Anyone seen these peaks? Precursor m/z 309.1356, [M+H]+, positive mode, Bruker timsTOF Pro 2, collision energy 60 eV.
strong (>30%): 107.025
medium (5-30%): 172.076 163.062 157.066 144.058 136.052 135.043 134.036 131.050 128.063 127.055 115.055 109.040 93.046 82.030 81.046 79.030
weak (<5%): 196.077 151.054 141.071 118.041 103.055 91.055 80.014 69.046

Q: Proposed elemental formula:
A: C17H16N4O2
Q: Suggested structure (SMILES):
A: Cc1noc2ncnc(N3CC=C(c4ccc(O)cc4)CC3)c12
Q: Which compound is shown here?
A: 4-(1-{3-methyl-[1,2]oxazolo[5,4-d]pyrimidin-4-yl}-1,2,3,6-tetrahydropyridin-4-yl)phenol
